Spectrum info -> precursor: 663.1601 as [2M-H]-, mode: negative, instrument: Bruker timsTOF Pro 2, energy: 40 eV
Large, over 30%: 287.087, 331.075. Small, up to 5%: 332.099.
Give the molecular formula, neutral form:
C16H16N2O4S
